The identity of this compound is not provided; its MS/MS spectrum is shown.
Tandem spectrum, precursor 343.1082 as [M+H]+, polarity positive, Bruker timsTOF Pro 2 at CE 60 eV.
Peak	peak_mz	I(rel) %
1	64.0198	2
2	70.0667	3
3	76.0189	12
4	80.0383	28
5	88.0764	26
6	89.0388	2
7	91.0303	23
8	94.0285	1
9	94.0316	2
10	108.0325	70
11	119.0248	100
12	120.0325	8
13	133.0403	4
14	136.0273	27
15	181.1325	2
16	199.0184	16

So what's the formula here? C13H18N4O5S. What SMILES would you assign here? CS(=O)(=O)c1ccc(NC(=O)NCC(=O)N2CCOCC2)cn1. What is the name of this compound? 3-(6-methanesulfonylpyridin-3-yl)-1-[2-(morpholin-4-yl)-2-oxoethyl]urea.
